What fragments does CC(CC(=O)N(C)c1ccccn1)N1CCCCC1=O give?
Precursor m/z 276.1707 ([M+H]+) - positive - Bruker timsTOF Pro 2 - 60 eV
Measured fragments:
69.034 17
77.040 4
78.034 4
80.051 3
82.065 9
94.055 9
98.097 36
100.076 100
107.060 6
109.077 40
126.090 12
135.091 3
